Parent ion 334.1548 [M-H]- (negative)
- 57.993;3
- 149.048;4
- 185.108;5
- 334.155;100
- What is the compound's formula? C20H21N3O2
- Which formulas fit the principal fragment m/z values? 185.108 C12H13N2-, 149.048 C8H7NO2-, 57.993 CNO2-
- To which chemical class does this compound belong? Indoles and derivatives / N-alkylindoles
- What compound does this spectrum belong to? Tubastatin A
- Annotated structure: CN1CCc2c(c3ccccc3n2Cc2ccc(C(=O)NO)cc2)C1
- MS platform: Orbitrap ID-X
- Collision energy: NCE 20%
